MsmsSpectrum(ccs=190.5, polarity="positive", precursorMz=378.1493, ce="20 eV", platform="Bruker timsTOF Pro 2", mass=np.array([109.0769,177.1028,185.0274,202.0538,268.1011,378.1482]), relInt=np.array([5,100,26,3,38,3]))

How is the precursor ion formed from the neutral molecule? [M+H]+
Neutral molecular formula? C18H23N3O4S
Present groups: sulfonamide; benzene ring
Connectivity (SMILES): CCOc1ccc(S(=O)(=O)NC2(c3noc(C4CC4)n3)CCCC2)cc1
